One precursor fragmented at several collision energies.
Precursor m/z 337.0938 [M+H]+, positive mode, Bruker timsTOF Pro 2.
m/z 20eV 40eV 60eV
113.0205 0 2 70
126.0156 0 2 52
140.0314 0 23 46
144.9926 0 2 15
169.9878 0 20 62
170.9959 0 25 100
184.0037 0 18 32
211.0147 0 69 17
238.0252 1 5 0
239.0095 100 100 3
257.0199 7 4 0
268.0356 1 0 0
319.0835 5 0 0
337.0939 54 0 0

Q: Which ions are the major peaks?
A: 239.0095 C10H5F2N2OS+, 211.0147 C9H5F2N2S+, 126.0156 C6H2F2N+, 113.0205 C6H3F2+
Q: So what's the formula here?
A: C15H14F2N4OS
Q: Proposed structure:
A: CC(C)(C#N)CNC(=O)c1csc(Nc2cc(F)cc(F)c2)n1
